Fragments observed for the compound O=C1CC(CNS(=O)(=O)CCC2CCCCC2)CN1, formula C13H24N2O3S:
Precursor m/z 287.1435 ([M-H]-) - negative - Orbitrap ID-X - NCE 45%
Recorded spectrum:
mz,intensity
41.9981,4
61.9701,2
63.9619,58
64.9698,3
79.9806,21
91.9806,2
113.0715,100
190.0901,22
287.1428,7
